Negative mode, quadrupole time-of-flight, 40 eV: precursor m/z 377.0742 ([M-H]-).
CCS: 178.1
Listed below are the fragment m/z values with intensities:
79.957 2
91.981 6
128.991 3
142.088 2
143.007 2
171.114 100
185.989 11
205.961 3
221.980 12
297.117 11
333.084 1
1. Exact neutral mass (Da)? 378.0816
2. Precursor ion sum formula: C15H19ClFN2O4S-
3. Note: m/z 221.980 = C7H6ClFNO2S-
4. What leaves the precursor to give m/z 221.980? C8H13NO2
5. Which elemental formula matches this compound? C15H20ClFN2O4S
6. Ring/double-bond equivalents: 6
7. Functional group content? carboxylic acid, tertiary amine, sulfonamide, benzene ring, piperidine, aryl fluoride, aryl chloride
8. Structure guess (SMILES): CN(CC(=O)O)C1CCN(S(=O)(=O)Cc2ccc(F)c(Cl)c2)CC1
